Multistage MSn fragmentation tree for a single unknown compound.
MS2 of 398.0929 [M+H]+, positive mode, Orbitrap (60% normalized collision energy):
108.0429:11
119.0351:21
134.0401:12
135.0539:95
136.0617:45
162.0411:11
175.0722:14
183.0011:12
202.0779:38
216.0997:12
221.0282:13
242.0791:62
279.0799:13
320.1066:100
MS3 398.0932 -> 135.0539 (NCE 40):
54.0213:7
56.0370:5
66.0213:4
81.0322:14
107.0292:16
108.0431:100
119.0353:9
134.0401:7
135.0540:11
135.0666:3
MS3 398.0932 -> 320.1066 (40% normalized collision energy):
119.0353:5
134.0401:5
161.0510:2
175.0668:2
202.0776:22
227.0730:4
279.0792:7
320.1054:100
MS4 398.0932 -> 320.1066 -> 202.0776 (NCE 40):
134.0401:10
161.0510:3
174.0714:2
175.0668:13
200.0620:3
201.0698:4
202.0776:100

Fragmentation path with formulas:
C18H14ClFN7O+ -(C2H3ClO)-> C16H11FN7+ -(C5H2N4)-> C11H9FN3+
Formula	C18H13ClFN7O
Smiles	Cc1nn(-c2ncnc3nc[nH]c23)c2c1C(c1ccc(F)cc1Cl)CC(=O)N2
Name	TM-N1324
